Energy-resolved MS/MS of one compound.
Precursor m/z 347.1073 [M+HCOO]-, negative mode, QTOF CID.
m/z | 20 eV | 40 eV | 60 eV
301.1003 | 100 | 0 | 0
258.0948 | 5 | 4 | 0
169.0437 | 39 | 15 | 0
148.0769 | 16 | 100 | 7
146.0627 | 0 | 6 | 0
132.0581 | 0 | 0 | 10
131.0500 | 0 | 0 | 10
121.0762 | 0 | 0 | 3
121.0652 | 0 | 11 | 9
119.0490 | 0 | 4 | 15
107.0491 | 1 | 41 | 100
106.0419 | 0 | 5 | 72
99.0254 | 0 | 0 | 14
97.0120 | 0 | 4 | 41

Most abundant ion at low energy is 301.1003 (C16H17N2O2S-); at high energy it is 107.0491 (C7H7O-).
Fragments	301.1003 C16H17N2O2S-, 169.0437 C7H9N2OS-, 148.0769 C9H10NO-, 131.0500 C9H7O-, 121.0652 C8H9O-, 119.0490 C8H7O-, 107.0491 C7H7O-, 106.0419 C7H6O-
Formula	C16H18N2O2S
Smiles	c12ccccc1CC(NC(=O)NCc1sccc1C)CO2
